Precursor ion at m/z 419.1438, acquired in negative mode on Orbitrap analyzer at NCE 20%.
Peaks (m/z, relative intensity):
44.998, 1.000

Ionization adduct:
[M+HCOO]-
Neutral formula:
C17H21F3N2O4
SMILES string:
CC(=O)N1CC(O)CC1C(=O)N(C)Cc1ccc(OCC(F)(F)F)cc1
